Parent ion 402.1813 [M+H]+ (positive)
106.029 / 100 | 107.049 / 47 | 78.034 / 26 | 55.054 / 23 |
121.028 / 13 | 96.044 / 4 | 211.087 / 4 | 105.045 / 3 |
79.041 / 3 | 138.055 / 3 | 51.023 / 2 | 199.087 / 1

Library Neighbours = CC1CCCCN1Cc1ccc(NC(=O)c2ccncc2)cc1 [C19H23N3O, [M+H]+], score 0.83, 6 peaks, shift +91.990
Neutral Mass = 401.1739
Candidate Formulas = C24H23N3O3 (+0.2 ppm), C17H20FN9O2 (+4.0 ppm), C24H26ClF2N (+4.6 ppm), C17H34ClFNO2PS (+4.9 ppm); 53 CHNOPSFCl formulas within 5 ppm
Formula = C24H23N3O3
Fragments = 107.049 C7H7O+, 106.029 C6H4NO+, 78.034 C5H4N+
Smiles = C(=O)(Nc1ccc(CNC(=O)c2ccccc2OCC2CC2)cc1)c1ccncc1
Instrument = Orbitrap ID-X
Collision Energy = 60% (normalized)
